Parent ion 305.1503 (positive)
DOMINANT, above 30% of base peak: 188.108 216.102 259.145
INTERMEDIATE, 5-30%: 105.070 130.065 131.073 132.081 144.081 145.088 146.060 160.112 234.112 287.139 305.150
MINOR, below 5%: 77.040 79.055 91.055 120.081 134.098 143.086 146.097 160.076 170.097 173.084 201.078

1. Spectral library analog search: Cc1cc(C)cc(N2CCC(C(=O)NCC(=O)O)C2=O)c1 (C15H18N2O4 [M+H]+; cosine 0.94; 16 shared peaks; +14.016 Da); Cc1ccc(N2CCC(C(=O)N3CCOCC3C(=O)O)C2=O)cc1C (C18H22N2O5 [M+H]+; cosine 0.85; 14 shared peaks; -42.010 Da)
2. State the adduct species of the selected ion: [M+H]+
3. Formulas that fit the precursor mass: C13H21FN2O5 (-1.4 ppm), C16H20N2O4 (+2.4 ppm), C14H17FN6O (-5.8 ppm), C9H17FN8O3 (+7.4 ppm), C16H23ClF2O (+8.1 ppm); 29 CHNOPSFCl formulas within 10 ppm
4. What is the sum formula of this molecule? C16H20N2O4
5. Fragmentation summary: 259.145 C15H19N2O2+; 216.102 C13H14NO2+; 188.108 C12H14NO+
6. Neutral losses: CH2O2 (formic acid (or H2O + CO)) to 259.145
7. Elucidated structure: Cc1ccc(N2CCC(C(=O)N(C)CC(=O)O)C2=O)cc1C
8. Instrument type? Bruker timsTOF Pro 2
9. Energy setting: 20/40/60 eV combined
10. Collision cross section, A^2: 172.8
